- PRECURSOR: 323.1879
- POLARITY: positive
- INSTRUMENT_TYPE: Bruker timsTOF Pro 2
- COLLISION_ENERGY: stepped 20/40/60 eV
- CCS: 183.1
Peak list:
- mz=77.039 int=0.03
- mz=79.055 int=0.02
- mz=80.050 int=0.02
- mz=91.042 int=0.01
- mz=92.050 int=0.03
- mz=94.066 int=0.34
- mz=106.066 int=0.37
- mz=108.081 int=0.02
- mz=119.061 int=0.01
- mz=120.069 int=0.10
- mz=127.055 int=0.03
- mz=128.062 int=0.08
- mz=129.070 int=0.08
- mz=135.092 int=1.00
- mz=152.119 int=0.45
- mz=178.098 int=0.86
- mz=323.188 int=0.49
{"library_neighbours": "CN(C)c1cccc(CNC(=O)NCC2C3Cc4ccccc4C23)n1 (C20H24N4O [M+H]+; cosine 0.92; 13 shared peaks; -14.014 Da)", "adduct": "[M+H]+", "neutral_mass": "322.1794", "candidate_formulas": "C18H27ClN2O (-1.8 ppm), C19H22N4O (+3.9 ppm), C15H28ClFN2O2 (-5.3 ppm), C17H32Cl2O (-7.4 ppm), C14H22F4N4 (+8.0 ppm); 23 CHNOPSFCl formulas within 10 ppm", "formula": "C19H22N4O", "diagnostic_ions": "77.039 = phenyl", "rdbe": "11", "smiles": "CN(C)c1cccc(CNC(=O)NC2C3Cc4ccccc4C32)n1"}
